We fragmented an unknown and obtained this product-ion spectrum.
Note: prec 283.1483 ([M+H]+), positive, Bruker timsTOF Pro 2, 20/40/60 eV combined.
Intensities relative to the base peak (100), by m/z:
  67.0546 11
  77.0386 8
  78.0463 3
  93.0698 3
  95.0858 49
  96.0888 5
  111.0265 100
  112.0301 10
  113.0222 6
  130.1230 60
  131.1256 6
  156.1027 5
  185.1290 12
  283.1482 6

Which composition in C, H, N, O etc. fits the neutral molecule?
C14H22N2O2S
Compound:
1-[2-(hydroxymethyl)cyclohexyl]-3-[(3-methylthiophen-2-yl)methyl]urea
Structure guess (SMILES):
Cc1ccsc1CNC(=O)NC1CCCCC1CO
